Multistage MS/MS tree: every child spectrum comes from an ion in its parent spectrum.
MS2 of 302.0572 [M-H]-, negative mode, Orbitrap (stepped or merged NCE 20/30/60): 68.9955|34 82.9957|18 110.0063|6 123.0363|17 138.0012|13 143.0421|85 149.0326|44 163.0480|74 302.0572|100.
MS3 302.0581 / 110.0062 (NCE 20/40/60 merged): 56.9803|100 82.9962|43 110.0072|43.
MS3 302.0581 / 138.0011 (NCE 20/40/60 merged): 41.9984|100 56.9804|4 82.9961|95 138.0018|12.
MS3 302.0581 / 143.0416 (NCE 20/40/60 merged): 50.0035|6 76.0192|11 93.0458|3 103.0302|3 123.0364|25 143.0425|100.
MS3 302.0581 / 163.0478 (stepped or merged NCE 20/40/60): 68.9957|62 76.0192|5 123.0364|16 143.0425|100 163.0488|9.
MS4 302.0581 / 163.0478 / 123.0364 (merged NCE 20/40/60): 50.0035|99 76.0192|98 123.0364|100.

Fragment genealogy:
C12H11F3N3OS-, minus C7H7F3N2O gives C5H4NS-
C12H11F3N3OS-, minus C6H7F3N2 gives C6H4NOS-
C12H11F3N3OS-, minus C6H6FNOS gives C6H5F2N2-
C12H11F3N3OS-, minus C6H5NOS gives C6H6F3N2-, minus F2H2 gives C6H4FN2-
Question: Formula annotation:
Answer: C12H12F3N3OS
Question: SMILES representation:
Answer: Cc1cc(C(F)(F)F)nn1CC(=O)NCc1cccs1
